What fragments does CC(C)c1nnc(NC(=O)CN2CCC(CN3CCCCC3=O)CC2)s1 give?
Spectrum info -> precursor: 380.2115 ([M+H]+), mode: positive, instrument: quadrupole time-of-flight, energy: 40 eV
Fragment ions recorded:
large: 209.1660 [C12H21N2O+]
medium: 110.0971 [C7H12N+], 166.1237 [C10H16NO+]
small: 112.0765 [C6H10NO+], 180.1396 [C11H18NO+], 191.1552 [C12H19N2+]
Ion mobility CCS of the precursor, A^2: 191.0
